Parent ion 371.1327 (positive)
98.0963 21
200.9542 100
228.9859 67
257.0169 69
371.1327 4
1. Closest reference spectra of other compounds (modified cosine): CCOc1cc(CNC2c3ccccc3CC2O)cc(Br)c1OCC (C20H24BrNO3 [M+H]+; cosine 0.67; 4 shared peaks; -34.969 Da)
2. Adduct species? [M+H]+
3. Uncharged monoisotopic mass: 370.1256
4. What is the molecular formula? C17H27BrN2O2
5. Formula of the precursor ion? C17H28BrN2O2+
6. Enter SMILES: CCOc1cc(CNCC2CCNCC2)cc(Br)c1OCC
7. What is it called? N-(3-bromo-4,5-diethoxybenzyl)-N-(4-piperidinylmethyl)amine
8. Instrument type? Orbitrap ID-X
9. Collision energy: merged NCE 20/30/60
